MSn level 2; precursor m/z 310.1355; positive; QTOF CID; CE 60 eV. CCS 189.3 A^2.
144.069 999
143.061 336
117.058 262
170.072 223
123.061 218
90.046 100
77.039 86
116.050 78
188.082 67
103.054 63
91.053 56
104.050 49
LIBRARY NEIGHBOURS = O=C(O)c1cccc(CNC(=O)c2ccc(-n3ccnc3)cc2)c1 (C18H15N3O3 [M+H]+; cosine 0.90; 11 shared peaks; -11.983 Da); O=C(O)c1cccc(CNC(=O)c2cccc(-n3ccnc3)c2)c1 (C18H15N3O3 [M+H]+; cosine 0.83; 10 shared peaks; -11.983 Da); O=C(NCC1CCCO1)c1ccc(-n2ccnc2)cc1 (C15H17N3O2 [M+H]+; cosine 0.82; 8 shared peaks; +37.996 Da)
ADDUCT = [M+H]+
FORMULA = C18H16FN3O
SMILES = Cc1cc(CNC(=O)c2ccc(-n3ccnc3)cc2)ccc1F
